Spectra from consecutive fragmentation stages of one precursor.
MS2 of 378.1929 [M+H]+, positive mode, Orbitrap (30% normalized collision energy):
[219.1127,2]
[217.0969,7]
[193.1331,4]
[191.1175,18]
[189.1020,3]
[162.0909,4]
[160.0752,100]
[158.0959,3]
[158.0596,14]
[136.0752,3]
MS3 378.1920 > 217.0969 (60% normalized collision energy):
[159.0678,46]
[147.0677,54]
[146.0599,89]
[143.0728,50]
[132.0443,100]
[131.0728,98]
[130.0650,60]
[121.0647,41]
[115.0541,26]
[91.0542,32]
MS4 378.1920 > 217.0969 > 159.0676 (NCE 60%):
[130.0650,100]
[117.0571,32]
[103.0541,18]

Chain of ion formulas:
C21H24N5O2+ -(C9H11N3)-> C12H13N2O2+ -(C2H4NO)-> C10H9NO+
formula: C21H23N5O2
smiles: c1cc(-n2cc(C(=O)N3CCN(c4cccc(OC)c4)CC3)nn2)ccc1C
